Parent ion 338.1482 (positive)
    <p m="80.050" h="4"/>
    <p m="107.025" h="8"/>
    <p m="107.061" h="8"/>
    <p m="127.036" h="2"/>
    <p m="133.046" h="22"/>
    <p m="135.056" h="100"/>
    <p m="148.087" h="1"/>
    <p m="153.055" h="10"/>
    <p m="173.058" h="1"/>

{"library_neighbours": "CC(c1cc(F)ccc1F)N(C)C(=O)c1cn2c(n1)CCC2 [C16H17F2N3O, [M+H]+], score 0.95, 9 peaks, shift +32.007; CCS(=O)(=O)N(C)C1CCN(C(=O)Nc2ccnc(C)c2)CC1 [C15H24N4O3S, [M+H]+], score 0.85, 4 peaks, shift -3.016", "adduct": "[M+H]+", "formula": "C17H18F3N3O", "precursor_ion": "C17H19F3N3O+", "fragments": "135.056 C7H7N2O+; 107.025 C5H3N2O+", "name": "N-methyl-N-{1-[4-(trifluoromethyl)phenyl]ethyl}-5H,6H,7H-pyrrolo[1,2-a]imidazole-2-carboxamide", "smiles": "CC(c1ccc(C(F)(F)F)cc1)N(C)C(=O)c1cn2c(n1)CCC2", "instrument": "Bruker timsTOF Pro 2", "collision_energy": "60 eV", "ccs": "182.1"}
